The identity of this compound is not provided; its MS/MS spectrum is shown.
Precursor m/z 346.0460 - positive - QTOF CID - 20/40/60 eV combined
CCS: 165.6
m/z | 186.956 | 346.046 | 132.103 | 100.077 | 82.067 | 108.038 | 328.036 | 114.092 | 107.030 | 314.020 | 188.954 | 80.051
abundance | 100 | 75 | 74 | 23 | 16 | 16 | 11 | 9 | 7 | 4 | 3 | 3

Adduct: [M+H]+
Neutral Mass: 345.0376
Precursor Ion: C14H18BrFNO3+
Fragments: 328.036 C14H16BrFNO2+, 186.956 C7H5BrF+, 132.103 C6H14NO2+, 114.092 C6H12NO+, 108.038 C7H5F+, 107.030 C7H4F+, 100.077 C5H10NO+, 82.067 C5H8N+
Neutral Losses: H2O (water) to 328.036
Formula: C14H17BrFNO3
Rdbe: 6
Groups: amide; alcohol; methoxy; benzene ring; pyrrolidine; aryl fluoride; aryl bromide
Name: 2-(2-bromo-5-fluorophenyl)-1-[(2S,4R)-2-(hydroxymethyl)-4-methoxypyrrolidin-1-yl]ethan-1-one
Smiles: c1cc(Br)c(CC(=O)N2CC(OC)CC2CO)cc1F
